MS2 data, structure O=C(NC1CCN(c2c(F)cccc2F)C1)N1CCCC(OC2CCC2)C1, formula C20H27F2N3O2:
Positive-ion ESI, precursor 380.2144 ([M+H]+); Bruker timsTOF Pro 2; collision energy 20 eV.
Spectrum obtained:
84.0815  6
138.1283  2
156.1387  77
182.0782  3
225.0840  98
380.2153  100
Ion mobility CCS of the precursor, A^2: 188.0
